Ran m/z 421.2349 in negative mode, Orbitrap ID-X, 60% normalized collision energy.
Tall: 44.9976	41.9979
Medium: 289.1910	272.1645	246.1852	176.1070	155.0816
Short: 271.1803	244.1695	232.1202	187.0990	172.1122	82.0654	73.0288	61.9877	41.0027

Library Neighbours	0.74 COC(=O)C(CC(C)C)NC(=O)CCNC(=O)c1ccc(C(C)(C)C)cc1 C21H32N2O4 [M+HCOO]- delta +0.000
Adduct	[M+HCOO]-
Formula	C21H32N2O4
Groups	ester; amide; methoxy; benzene ring
Smiles	COC(=O)CCNC(=O)C(CC(C)C)NC(=O)c1ccc(C(C)(C)C)cc1
